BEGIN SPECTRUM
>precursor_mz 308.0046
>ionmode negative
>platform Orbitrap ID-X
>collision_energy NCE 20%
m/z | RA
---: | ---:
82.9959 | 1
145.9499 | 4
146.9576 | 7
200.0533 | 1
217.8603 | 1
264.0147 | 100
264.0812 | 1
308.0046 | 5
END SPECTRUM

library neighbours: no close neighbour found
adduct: [M-H]-
candidate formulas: C13H11NO4S2 (-3.5 ppm), C7H16ClNO6S2 (+3.6 ppm), C11H5F2N5O2S (-4.3 ppm), C9H13ClN3O3PS (+4.9 ppm); 34 CHNOPSFCl formulas within 5 ppm
formula: C13H11NO4S2
precursor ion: C13H10NO4S2-
neutral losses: CO2 (carbon dioxide) to 264.0147
smiles: O=C(O)c1cc(S(=O)(=O)N2CCc3ccccc32)cs1
